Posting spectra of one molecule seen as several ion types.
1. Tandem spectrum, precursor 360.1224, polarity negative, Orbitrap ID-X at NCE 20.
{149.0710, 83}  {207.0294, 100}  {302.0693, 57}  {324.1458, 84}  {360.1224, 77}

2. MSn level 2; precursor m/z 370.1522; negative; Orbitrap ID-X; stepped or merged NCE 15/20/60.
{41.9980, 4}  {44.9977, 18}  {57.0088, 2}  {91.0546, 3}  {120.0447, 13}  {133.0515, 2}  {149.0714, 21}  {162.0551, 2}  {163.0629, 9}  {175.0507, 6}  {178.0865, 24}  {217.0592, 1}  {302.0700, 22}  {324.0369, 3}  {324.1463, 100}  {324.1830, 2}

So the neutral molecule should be 325.1530 from 360.1224 as [M+Cl]-; 325.1540 from 370.1522 as [M+HCOO]-.
formula: C17H19N5O2
fragments: from the [M+HCOO]- precursor, 324.1463 C17H18N5O2-, 178.0865 C10H12NO2-, 41.9980 CNO-
smiles: c1ccc(OC)cc1CNC(=O)CCNc1cnc2cnccn12
name: 3-({IMIDAZO[1,2-A]PYRAZIN-3-YL}AMINO)-N-[(3-METHOXYPHENYL)METHYL]PROPANAMIDE
